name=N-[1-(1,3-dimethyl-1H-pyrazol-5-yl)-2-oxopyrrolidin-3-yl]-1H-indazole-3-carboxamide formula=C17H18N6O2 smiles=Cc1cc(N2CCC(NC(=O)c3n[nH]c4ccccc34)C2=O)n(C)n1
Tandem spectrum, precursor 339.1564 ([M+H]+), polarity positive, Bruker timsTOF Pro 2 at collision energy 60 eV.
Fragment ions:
80.0507	0.073,
81.0460	0.050,
83.0616	0.081,
90.0350	0.056,
95.0616	0.228,
96.0690	0.171,
97.0770	0.084,
107.0614	0.077,
117.0456	0.051,
124.0879	1.000,
145.0402	0.247,
150.1035	0.060
CCS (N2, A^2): 184.5
